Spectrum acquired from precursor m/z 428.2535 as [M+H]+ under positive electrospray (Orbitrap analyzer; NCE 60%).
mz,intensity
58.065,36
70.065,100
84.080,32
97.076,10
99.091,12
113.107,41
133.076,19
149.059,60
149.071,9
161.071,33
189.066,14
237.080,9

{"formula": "C24H33N3O4", "smiles": "CC1Oc2ccccc2OC1C(=O)N1CCC(OCC#CCN2CCN(C)CC2)CC1"}
